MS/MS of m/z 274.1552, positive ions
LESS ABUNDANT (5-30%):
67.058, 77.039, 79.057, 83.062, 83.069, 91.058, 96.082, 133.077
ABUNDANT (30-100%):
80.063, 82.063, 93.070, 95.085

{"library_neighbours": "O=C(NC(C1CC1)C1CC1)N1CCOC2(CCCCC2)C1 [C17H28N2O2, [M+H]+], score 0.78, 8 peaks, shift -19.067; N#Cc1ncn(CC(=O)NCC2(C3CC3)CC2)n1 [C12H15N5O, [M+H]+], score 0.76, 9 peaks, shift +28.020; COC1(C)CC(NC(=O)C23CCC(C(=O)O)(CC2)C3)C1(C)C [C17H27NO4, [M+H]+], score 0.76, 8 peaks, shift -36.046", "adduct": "[M+H]+", "candidate_formulas": "C15H19N3O2 (+0.7 ppm), C10H22F3N3S (-2.7 ppm), C12H23ClF3N (+3.0 ppm), C14H24ClNO2 (-6.0 ppm), C9H21F2N3O4 (-7.6 ppm); 13 CHNOPSFCl formulas within 10 ppm", "formula": "C15H19N3O2", "precursor_ion": "C15H20N3O2+", "fragments": "96.082 C6H10N+; 95.085 C7H11+; 93.070 C7H9+; 80.063 C6H8+; 77.039 C6H5+", "smiles": "c1(CN(C)C(C2CC2)C2CC2)nc(-c2ccoc2)no1", "instrument": "Bruker timsTOF Pro 2", "collision_energy": "60 eV", "ccs": "166.2"}
